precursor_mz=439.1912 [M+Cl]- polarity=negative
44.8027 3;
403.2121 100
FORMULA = C24H28N4O2
PRECURSOR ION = C24H28ClN4O2-
FRAGMENTS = 403.2121 C24H27N4O2-
SMILES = CC(C)CC(C(=O)NCCCc1nc2ccccc2[nH]1)N1Cc2ccccc2C1=O
INSTRUMENT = Orbitrap ID-X
COLLISION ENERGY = NCE 15%
